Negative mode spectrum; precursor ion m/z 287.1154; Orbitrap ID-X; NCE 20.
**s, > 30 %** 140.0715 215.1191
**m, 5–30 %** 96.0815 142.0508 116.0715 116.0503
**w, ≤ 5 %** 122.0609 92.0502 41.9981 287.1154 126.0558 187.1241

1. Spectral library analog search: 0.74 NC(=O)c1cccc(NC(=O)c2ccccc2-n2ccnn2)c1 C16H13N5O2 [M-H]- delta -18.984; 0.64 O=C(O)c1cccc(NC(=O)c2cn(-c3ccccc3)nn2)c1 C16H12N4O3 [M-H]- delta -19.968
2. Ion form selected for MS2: [M-H]-
3. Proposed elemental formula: C14H16N4O3
4. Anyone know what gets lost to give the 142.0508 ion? C8H7N3
5. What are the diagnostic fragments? 41.9981 = cyanate
6. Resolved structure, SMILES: c1ccccc1-n1cc(C(=O)NC(C(=O)O)C(C)C)nn1
